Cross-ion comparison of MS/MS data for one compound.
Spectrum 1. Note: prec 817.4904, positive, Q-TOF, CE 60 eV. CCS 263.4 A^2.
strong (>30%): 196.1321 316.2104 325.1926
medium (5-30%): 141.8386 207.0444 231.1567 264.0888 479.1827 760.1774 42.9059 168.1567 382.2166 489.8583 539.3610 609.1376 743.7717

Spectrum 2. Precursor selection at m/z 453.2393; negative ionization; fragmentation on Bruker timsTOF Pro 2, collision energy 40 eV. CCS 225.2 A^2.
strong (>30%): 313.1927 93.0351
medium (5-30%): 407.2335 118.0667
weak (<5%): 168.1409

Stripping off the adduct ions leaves 408.2416 from 817.4904 as [2M+H]+, 408.2411 from 453.2393 as [M+HCOO]-.
{"formula": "C25H32N2O3", "fragments": "from the [2M+H]+ precursor, 325.1926 C20H25N2O2+, 196.1321 C11H18NO2+", "smiles": "CC(C)(C)C(=O)N1CCC(C(=O)NCc2ccc(COc3ccccc3)cc2)CC1"}
